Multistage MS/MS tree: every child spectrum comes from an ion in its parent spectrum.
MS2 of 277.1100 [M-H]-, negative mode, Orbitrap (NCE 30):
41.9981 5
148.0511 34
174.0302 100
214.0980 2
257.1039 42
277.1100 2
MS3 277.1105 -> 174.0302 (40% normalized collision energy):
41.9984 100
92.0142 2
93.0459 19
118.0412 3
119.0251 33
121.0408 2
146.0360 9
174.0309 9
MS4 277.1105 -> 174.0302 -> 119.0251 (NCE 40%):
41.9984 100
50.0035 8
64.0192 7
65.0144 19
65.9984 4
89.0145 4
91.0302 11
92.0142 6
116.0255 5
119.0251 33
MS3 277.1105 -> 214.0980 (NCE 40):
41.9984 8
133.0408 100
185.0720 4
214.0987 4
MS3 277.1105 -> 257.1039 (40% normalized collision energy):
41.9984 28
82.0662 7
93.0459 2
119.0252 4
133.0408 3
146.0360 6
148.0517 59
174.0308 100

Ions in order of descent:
C13H14FN4O2- -(C5H10FN)-> C8H4N3O2- -(C2HNO)-> C6H3N2O-
C13H14FN4O2- -(CH2FNO)-> C12H12N3O-
C13H14FN4O2- -(FH)-> C13H13N4O2-
{"formula": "C13H15FN4O2", "smiles": "O=C1NCc2cc(NC(=O)N3CCCC(F)C3)cnc21"}
